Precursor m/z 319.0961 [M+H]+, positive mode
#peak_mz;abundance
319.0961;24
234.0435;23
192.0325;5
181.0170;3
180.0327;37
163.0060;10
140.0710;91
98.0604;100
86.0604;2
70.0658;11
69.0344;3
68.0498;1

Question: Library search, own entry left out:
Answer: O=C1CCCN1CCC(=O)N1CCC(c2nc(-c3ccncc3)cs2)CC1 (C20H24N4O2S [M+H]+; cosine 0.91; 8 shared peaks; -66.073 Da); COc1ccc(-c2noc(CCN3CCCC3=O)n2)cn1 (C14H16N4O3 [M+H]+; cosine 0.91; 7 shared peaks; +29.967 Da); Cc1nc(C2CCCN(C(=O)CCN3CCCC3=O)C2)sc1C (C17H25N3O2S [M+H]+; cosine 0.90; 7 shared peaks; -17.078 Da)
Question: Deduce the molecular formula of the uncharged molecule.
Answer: C15H15ClN4O2
Question: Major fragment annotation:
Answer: 180.0327 C8H7ClN3+, 140.0710 C7H10NO2+, 98.0604 C5H8NO+
Question: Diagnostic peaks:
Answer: 70.0658 = pyrrolinium (proline/pyrrolidine immonium)
Question: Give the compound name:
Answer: N-(6-chloro-1,8-naphthyridin-2-yl)-3-(2-oxopyrrolidin-1-yl)propanamide
Question: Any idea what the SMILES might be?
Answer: O=C(CCN1CCCC1=O)Nc1ccc2cc(Cl)cnc2n1
Question: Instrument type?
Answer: Bruker timsTOF Pro 2
Question: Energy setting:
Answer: stepped 20/40/60 eV
Question: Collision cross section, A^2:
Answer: 171.1
